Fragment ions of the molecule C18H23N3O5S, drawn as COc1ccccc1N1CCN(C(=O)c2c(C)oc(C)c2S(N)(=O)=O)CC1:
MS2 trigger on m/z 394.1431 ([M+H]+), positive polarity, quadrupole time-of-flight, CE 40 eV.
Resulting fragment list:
Abundant (30-100%): [202.0175]
Less abundant (5-30%): [110.0603, 139.0393, 150.0920, 193.1342, 204.0143, 271.0750]
Low abundance (0-5%): [137.0236, 138.0312, 155.0166, 184.0067, 187.0870, 190.1102, 205.0978, 342.1025, 351.1009, 394.1433]
